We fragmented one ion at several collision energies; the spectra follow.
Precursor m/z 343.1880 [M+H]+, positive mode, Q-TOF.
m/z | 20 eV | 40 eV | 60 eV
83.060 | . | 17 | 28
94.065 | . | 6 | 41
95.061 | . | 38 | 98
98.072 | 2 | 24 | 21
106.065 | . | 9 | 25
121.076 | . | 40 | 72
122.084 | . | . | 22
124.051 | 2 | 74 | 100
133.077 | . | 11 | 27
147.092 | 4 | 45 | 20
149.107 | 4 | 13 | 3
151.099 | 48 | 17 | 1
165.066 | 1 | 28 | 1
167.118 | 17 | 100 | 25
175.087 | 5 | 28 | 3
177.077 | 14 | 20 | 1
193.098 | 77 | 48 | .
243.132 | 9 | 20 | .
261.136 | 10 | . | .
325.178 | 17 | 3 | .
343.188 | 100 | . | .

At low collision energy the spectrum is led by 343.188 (C17H23N6O2+); at high energy, 124.051 (C5H6N3O+) takes over.
Formula: C17H22N6O2
Smiles: Cc1cc(NC(=O)C2CCCOC2c2ccnn2C)nn1CCC#N
